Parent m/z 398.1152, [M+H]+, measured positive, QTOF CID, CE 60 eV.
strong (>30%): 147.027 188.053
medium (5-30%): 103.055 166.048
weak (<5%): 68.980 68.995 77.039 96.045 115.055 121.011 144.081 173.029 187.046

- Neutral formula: C18H18F3N3O2S
- Give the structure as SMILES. Cc1nc(-c2cccc(CNC(=O)C3CCCN3C(=O)C(F)(F)F)c2)cs1
